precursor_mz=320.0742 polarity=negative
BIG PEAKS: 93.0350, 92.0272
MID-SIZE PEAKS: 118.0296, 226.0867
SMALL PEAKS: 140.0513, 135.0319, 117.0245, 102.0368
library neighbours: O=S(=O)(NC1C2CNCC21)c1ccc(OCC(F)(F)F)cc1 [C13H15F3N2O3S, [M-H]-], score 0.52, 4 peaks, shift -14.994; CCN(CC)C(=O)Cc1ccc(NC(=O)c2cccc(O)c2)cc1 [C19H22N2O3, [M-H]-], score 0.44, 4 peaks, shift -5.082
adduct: [M-H]-
candidate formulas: C16H13F2NO4 (+0.7 ppm), C13H18Cl2FN3O (+1.2 ppm), C7H12F5N7S (+6.1 ppm), C7H21ClN5O3PS (+7.3 ppm); 70 CHNOPSFCl formulas within 10 ppm
formula: C16H13F2NO4
smiles: O=C(O)c1cccc(CNC(=O)c2cccc(OC(F)F)c2)c1
instrument: Bruker timsTOF Pro 2
collision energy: 60 eV
ccs: 169.8
